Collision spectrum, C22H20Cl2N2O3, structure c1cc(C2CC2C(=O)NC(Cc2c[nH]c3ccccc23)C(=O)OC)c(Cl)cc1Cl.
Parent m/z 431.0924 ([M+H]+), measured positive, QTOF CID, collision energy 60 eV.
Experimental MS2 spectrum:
178.0188,100;
115.0546,29;
160.0764,23;
132.0812,16;
159.0924,15;
149.0159,15;
150.0234,13;
130.0656,12;
142.0654,9;
170.0607,9;
143.0499,7;
143.0727,5;
145.0518,3
CCS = 195.8
